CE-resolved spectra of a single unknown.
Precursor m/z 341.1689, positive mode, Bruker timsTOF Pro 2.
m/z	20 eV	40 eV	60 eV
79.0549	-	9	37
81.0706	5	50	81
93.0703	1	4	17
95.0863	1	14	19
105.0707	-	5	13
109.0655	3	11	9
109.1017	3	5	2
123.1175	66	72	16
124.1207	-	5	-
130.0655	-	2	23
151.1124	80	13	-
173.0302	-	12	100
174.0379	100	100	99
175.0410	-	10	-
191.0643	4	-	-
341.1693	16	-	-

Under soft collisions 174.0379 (C10H8NS+) leads; under hard collisions 173.0302 (C10H7NS+) leads.
Question: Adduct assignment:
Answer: [M+H]+
Question: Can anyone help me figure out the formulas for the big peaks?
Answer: 174.0379 C10H8NS+, 173.0302 C10H7NS+, 151.1124 C10H15O+, 130.0655 C9H8N+, 123.1175 C9H15+, 109.0655 C7H9O+, 105.0707 C8H9+, 95.0863 C7H11+
Question: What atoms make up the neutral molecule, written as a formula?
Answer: C20H24N2OS
Question: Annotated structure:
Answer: CC(C)=CC1C(C(=O)NC(c2ccccc2)c2nccs2)C1(C)C
